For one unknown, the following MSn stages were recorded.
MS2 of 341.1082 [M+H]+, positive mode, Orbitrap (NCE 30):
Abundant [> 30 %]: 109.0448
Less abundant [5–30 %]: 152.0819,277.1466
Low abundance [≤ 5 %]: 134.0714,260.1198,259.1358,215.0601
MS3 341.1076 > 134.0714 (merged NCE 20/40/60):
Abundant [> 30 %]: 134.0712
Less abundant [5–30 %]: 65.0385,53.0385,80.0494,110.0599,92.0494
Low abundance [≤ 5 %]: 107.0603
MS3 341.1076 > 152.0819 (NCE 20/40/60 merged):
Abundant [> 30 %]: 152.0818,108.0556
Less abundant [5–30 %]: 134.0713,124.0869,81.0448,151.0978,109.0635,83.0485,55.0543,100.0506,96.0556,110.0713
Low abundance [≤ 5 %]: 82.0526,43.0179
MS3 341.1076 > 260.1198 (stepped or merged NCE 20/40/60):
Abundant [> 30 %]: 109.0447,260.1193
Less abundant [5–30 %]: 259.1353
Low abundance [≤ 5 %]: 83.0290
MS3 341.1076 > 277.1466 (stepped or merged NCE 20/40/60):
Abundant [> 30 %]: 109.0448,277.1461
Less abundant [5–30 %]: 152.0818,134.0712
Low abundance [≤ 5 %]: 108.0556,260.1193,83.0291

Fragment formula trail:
C14H18FN4O3S+ -(C7H10FNO3S)-> C7H8N3+
C14H18FN4O3S+ -(C7H8FNO2S)-> C7H10N3O+
Elemental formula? C14H17FN4O3S
Any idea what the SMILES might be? O=S(=O)(Cc1ccccc1F)NCC1CCC(c2ncn[nH]2)O1
